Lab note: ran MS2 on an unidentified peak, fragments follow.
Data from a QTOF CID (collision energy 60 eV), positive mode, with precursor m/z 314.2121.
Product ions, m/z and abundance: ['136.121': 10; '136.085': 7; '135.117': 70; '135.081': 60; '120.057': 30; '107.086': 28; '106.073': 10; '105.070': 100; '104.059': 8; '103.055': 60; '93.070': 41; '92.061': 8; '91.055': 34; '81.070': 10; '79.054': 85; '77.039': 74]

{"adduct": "[M+H]+", "formula": "C20H27NO2", "smiles": "O(C)c1ccc(CCNC(=O)C23CC4CC(CC(C4)C2)C3)cc1", "name": "N-[2-(4-methoxyphenyl)ethyl]adamantane-1-carboxamide"}
